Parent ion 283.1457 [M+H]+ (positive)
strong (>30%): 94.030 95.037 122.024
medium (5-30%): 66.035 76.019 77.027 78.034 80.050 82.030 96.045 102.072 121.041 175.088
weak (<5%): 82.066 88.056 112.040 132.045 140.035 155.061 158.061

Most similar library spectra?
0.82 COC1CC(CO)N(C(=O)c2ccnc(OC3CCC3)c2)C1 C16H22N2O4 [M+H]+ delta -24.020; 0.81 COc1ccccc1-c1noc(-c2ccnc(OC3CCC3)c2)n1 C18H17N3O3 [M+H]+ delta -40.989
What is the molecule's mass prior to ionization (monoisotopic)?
282.1380
Deduce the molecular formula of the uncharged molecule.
C14H19FN2O3
Loss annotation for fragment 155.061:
C7H12O2
In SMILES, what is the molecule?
CC(C)Oc1cc(C(=O)N2CC(F)CC2CO)ccn1
Instrument:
Bruker timsTOF Pro 2
Energy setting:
60 eV
Collision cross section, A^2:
166.7
